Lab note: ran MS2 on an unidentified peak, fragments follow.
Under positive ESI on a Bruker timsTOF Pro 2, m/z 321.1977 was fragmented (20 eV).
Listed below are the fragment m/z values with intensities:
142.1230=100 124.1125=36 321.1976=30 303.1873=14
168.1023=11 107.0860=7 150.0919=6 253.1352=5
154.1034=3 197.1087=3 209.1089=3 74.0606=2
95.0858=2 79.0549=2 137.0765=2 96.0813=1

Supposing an [M+H]+ ion, M works out to 321.1977 - 1.0073 = 320.1904 Da.
10 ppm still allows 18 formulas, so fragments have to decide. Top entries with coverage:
C18H25FN2O2 +1.3 ppm, 99%
C15H26F2N2O3 -2.3 ppm, 82%
C11H22F2N8O +6.1 ppm, 82%
C13H28N4O3S +6.9 ppm, 84%
C13H28N4O3S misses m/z 154.1034; C18H25FN2O2 gets it as C9H13FN+.
Most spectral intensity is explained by C18H25FN2O2; it sits at +1.3 ppm with RDBE 7.
What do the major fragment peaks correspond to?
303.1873 C18H24FN2O+, loss of water (H2O)
168.1023 C9H14NO2+, loss of C9H12FN
142.1230 C8H16NO+, loss of C10H10FNO
124.1125 C8H14N+, loss of C10H12FNO2
107.0860 C8H11+, loss of C10H15FN2O2
Cleaved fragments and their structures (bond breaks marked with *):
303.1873 *C1CCN(C(=O)NCCc2cc(C)ccc2F)C2(CCC2)C1
168.1023 *C(=O)N1CCC(O)CC12CCC2
142.1230 *N1CCC(O)CC12CCC2
124.1125 *C1CCN(*)C2(CCC2)C1
Structure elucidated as Cc1ccc(F)c(CCNC(=O)N2CCC(O)CC23CCC3)c1; its formula is C18H25FN2O2.
